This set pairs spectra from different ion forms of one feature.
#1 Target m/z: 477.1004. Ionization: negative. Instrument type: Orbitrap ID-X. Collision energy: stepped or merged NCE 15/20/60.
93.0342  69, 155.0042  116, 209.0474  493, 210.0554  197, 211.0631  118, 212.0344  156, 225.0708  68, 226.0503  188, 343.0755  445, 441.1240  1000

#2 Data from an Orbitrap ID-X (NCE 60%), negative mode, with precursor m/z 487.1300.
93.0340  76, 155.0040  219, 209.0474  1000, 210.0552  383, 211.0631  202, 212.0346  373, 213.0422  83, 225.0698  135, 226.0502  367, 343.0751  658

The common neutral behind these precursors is 442.1310 from 477.1004 as [M+Cl]-, 442.1318 from 487.1300 as [M+HCOO]-.
Q: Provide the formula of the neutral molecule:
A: C21H22N4O5S
Q: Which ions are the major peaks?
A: from the [M+HCOO]- precursor, 343.0751 C17H15N2O4S-, 225.0698 C10H13N2O2S-, 93.0340 C6H5O-
Q: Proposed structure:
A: Cc1nc(COc2ccc(C(=O)Nc3ccc(S(=O)(=O)N(C)C4CC4)cc3)cc2)no1
